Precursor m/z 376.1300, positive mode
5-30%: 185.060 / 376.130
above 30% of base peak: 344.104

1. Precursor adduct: [M+H]+
2. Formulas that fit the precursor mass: C13H19ClFN7O3 (+1.4 ppm), C21H17N3O4 (+2.2 ppm), C11H23F2N5O3S2 (+4.5 ppm), C19H16F3N3O2 (+8.7 ppm), C11H27ClN5O3PS (-8.9 ppm); 110 CHNOPSFCl formulas within 10 ppm
3. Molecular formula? C21H17N3O4
4. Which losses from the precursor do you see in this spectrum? CH4O (methanol) to 344.104
5. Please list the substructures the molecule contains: ester; amide; methoxy; benzene ring; pyrazole
6. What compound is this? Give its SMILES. COC(=O)c1n[nH]c2ccc(NC(=O)c3cc4ccccc4cc3OC)cc12
7. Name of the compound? methyl 5-(3-methoxynaphthalene-2-amido)-1H-indazole-3-carboxylate
8. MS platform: Bruker timsTOF Pro 2
9. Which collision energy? 20 eV
10. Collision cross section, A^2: 195.3
